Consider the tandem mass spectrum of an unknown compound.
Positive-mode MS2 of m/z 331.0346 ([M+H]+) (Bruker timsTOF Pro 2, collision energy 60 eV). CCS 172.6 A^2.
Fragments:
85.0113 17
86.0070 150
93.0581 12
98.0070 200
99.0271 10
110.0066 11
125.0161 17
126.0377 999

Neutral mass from [M+H]+: 331.0346 - 1.0073 = 330.0273 Da.
Elemental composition C13H15ClN2O2S2 (+3.0 ppm, RDBE 7), picked from 117 formulas within 10 ppm.
Fragment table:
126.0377 C6H8NS+, loss of C7H8ClNO2S
86.0070 C3H4NS+, loss of C10H12ClNO2S
Here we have 3-chloro-4-methyl-N-[2-(1,3-thiazol-2-yl)propan-2-yl]benzene-1-sulfonamide, C13H15ClN2O2S2, whose SMILES is Cc1ccc(S(=O)(=O)NC(C)(C)c2nccs2)cc1Cl.
